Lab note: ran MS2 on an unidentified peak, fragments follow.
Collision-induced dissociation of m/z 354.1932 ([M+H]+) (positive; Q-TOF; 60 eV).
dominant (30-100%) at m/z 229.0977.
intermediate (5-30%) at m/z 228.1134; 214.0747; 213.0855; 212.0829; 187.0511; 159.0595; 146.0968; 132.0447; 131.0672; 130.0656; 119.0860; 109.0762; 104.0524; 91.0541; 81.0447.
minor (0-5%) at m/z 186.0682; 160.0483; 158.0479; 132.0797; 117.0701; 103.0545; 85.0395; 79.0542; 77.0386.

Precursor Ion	C19H24N5O2+
Diagnostic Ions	91.0541 = benzyl/tropylium, 77.0386 = phenyl
Formula	C19H23N5O2
Rdbe	11
Smiles	CC(C)c1cccc(-n2cc(O)c(C(=O)NCCCn3cccn3)n2)c1
